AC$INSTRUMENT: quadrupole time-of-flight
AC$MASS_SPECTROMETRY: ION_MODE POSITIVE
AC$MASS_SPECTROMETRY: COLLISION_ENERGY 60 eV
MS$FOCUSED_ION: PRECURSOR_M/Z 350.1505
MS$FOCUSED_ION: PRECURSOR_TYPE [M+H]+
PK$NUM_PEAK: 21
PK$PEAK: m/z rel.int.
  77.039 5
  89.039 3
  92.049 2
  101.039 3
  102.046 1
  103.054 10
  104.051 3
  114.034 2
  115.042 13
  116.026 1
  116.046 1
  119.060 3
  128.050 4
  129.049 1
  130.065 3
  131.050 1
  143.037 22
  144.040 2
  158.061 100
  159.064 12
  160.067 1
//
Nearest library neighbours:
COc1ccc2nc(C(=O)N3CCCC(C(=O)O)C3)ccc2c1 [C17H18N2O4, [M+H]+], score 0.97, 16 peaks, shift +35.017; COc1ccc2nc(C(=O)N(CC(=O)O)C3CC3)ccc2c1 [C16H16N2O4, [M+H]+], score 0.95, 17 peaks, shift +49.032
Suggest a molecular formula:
C20H19N3O3
Connectivity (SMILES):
CCNC(=O)c1cccc(NC(=O)c2ccc3cc(OC)ccc3n2)c1
